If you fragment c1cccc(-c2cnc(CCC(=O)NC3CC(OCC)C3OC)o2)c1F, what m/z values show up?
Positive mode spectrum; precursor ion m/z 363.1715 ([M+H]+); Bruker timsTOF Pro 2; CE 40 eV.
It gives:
Mz 121.0455 Int 0.38, Mz 135.0612 Int 0.06, Mz 176.0516 Int 1.00, Mz 190.0673 Int 0.09, Mz 218.0623 Int 0.42
CCS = 195.9
